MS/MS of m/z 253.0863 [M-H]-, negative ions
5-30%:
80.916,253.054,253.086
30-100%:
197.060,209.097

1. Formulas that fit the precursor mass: C8H18N2O5S (-0.3 ppm), C11H23ClS2 (+2.4 ppm), C16H14O3 (-2.8 ppm); 11 CHNOPSFCl formulas within 5 ppm
2. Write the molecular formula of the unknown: C16H14O3
3. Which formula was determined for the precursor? C16H13O3-
4. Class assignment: Benzenoids > Benzene and substituted derivatives > Benzophenones
5. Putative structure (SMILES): c1(C(=O)c2ccccc2)cccc(C(C)C(=O)O)c1
6. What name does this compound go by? Dexketoprofen
7. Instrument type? Orbitrap ID-X
8. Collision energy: NCE 20%
